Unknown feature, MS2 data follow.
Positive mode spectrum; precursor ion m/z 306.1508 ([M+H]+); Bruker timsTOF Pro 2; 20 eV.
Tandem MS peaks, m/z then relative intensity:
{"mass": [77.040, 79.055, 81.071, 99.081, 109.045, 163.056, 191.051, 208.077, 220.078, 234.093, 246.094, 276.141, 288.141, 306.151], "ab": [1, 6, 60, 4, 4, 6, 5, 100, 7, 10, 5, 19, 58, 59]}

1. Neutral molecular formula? C17H20FNO3
2. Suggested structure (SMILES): O=C1CC(Cc2ccc(F)cc2)C(=O)N1CCC1CCCO1
